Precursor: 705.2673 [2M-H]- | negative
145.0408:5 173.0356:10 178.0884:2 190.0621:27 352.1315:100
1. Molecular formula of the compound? C19H19N3O4
2. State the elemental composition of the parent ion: C38H37N6O8-
3. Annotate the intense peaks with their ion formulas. 352.1315 C19H18N3O4-, 190.0621 C9H8N3O2-, 173.0356 C9H5N2O2-, 145.0408 C8H5N2O-
4. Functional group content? carboxylic acid, amide, benzene ring, imidazole
5. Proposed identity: 3-(4-methylphenyl)-3-[2-(2-oxo-2,3-dihydro-1H-1,3-benzodiazol-1-yl)acetamido]propanoic acid
6. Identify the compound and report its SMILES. Cc1ccc(C(CC(=O)O)NC(=O)Cn2c(=O)[nH]c3ccccc32)cc1
7. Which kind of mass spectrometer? Bruker timsTOF Pro 2
8. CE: stepped 20/40/60 eV
9. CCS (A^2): 244.3
